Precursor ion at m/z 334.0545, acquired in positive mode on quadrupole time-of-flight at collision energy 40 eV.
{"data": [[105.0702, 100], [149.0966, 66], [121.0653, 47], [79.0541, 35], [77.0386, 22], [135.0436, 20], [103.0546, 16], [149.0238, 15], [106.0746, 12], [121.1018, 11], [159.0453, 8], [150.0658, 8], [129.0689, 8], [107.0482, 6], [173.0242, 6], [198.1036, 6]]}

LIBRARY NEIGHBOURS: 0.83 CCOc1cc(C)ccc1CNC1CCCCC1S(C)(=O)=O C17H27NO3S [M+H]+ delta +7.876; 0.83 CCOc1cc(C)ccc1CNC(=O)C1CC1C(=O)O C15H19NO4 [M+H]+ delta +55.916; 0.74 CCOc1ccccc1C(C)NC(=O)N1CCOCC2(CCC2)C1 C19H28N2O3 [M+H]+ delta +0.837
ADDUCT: [M+Na]+
NEUTRAL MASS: 311.0650
CANDIDATE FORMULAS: C14H17NO3S2 (+0.9 ppm), C7H14F4N3O4P (-1.7 ppm), C9H18ClF3NO3P (-3.9 ppm), C12H14FN5S2 (-7.0 ppm); 56 CHNOPSFCl formulas within 10 ppm
FORMULA: C14H17NO3S2
DIAGNOSTIC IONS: 77.0386 = phenyl
GROUPS: sulfonamide, benzene ring, thiophene
SMILES: CCOc1cc(C)ccc1CNS(=O)(=O)c1ccsc1
